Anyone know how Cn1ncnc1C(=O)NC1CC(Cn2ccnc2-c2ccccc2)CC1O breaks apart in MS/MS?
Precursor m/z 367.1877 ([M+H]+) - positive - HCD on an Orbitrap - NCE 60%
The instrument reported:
TALL [30-100%]: 145.0756 [C9H9N2+]
MEDIUM [5-30%]: 284.1390 [C16H18N3O2+],84.0552 [C3H6N3+],79.0539 [C6H7+]
SHORT [0-5%]: 128.0452,122.0595 [C7H8NO+],97.0644 [C6H9O+],69.0696 [C5H9+],67.0540 [C5H7+]
